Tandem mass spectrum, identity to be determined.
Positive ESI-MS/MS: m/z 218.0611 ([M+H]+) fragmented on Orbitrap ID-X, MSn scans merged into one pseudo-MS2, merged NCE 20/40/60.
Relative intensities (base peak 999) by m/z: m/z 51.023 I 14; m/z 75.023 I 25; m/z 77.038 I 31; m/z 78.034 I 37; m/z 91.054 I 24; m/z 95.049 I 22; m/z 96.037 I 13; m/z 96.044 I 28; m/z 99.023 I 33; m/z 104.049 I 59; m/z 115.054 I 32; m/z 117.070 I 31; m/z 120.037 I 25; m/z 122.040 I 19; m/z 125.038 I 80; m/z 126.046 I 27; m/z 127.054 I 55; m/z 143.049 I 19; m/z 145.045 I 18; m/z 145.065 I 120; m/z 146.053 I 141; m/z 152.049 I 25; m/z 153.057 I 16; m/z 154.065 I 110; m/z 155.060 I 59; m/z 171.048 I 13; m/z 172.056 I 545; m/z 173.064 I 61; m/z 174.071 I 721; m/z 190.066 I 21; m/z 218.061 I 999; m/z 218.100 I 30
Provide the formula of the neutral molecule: C12H8FNO2
Substructure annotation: carboxylic acid, benzene ring, pyridine, aryl fluoride
Inferred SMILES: c1cc(-c2ccc(C(=O)O)cc2F)ccn1
